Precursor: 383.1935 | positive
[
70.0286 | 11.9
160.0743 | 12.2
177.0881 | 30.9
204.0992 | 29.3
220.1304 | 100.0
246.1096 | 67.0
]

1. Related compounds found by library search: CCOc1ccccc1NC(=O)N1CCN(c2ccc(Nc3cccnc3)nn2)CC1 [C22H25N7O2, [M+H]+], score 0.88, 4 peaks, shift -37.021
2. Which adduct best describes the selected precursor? [M+H]+
3. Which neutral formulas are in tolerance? C18H22N8O2 (-0.9 ppm), C23H24F2N2O (+1.4 ppm), C20H25F3N2O2 (-1.5 ppm), C11H27F4N6O2P (-1.8 ppm), C23H27FN2S (-4.4 ppm); 38 CHNOPSFCl formulas within 5 ppm
4. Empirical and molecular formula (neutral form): C18H22N8O2
5. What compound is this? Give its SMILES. CCOc1ccc(NC(=O)N2CCN(c3ncnc4c3nnn4C)CC2)cc1
6. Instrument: Orbitrap ID-X, MSn scans merged into one pseudo-MS2
7. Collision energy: merged NCE 20/30/40/60
